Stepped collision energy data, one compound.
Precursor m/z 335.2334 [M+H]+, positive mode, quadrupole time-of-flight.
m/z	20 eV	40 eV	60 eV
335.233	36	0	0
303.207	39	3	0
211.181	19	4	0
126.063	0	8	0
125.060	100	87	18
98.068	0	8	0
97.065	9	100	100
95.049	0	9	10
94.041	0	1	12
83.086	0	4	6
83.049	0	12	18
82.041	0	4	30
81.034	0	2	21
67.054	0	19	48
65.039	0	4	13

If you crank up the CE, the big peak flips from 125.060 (C7H9O2+) to 97.065 (C6H9O+).
1. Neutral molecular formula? C19H30N2O3
2. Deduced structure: COCc1ccc(CN2CCC(NC(=O)C3CCCCC3)CC2)o1
